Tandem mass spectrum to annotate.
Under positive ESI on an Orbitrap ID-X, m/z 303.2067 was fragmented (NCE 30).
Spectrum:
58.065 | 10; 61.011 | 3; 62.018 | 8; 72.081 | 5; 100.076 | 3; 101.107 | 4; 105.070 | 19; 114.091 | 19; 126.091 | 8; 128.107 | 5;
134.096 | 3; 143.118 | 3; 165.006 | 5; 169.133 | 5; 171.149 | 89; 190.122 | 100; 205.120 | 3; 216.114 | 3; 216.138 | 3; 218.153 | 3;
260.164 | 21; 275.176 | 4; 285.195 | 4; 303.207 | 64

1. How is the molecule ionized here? [M+H]+
2. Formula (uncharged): C18H26N2O2
3. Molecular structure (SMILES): Cc1cccc(CC(=O)N2CCCN(C3CCOC3)CC2)c1
